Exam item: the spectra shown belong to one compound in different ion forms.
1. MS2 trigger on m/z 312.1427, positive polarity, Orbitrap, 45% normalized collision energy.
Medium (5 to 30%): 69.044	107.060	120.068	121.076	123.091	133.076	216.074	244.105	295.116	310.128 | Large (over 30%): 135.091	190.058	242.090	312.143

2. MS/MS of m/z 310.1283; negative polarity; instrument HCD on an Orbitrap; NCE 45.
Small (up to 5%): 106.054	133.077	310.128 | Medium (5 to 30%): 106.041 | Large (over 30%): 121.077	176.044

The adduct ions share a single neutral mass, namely 311.1354 from 312.1427 as [M+H]+; 311.1356 from 310.1283 as [M-H]-.
formula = C14H16F3N5
fragments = from the [M+H]+ precursor, 242.090 C11H11F3N3+; 190.058 C7H7F3N3+; 135.091 C8H11N2+; 133.076 C8H9N2+; 121.076 C7H9N2+
smiles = Cc1cc(C(F)(F)F)nc(N2CCC(c3ncc[nH]3)CC2)n1
